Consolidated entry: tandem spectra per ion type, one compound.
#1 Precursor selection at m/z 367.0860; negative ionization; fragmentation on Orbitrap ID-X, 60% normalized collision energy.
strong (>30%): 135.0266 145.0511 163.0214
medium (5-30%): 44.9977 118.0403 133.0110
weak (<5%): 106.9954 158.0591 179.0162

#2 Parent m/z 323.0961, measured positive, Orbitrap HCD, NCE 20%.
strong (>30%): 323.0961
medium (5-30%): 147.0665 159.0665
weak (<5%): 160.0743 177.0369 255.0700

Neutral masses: 322.0878 from 367.0860 as [M+HCOO]-, 322.0888 from 323.0961 as [M+H]+.
FORMULA	C17H14N4OS
FRAGMENTS	from the [M+HCOO]- precursor, 163.0214 C9H7OS-; 145.0511 C7H5N4-; 135.0266 C8H7S-; 133.0110 C8H5S-; 106.9954 C6H3S-
SMILES	c1coc(C(CNc2ncnc3ncccc23)c2ccsc2)c1
